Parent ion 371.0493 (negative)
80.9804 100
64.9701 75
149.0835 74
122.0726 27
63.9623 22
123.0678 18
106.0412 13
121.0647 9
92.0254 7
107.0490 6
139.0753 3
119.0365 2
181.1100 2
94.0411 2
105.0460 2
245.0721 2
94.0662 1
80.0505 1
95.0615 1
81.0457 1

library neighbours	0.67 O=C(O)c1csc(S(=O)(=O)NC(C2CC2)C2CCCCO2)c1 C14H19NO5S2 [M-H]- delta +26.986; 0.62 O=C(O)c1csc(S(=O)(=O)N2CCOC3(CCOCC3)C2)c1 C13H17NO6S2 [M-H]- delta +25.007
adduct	[M-H]-
formula	C13H16N4O5S2
fragments	149.0835 C7H9N4-, 123.0678 C5H7N4-, 122.0726 C6H8N3-, 121.0647 C6H7N3-, 106.0412 C5H4N3-, 80.9804 C4HS-, 64.9701 HO2S-, 63.9623 O2S-
smiles	COCCn1nnc2c1CCN(S(=O)(=O)c1cc(C(=O)O)cs1)C2
instrument	Orbitrap ID-X
collision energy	60% (normalized)
